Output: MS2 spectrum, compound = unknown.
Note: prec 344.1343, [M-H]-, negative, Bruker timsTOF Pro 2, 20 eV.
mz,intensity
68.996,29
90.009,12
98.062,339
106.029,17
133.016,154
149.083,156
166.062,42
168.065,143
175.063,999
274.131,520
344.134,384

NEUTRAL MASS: 345.1413
PRECURSOR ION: C14H17F3N5O2-
FRAGMENTS: 274.131 C13H16N5O2-; 175.063 C8H7N4O-; 98.062 C5H8NO-
FORMULA: C14H18F3N5O2
RDBE: 7
GROUPS: alcohol; nitrile; urea; piperidine; pyrazole; trifluoromethyl
SMILES: CC(C)n1cc(C#N)c(NC(=O)N2CCC(O)(C(F)(F)F)CC2)n1
